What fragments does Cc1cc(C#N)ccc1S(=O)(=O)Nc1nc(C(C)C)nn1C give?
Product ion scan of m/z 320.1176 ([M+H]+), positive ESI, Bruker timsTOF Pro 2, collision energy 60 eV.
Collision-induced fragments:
strong [above 30% of base peak] at m/z 125.0829 [C5H9N4+], 139.0988 [C6H11N4+].
medium [5-30%] at m/z 70.0656, 83.0607, 112.0875 [C5H10N3+].
weak [below 5%] at m/z 97.0525 [C3H5N4+], 97.0770, 98.0854.
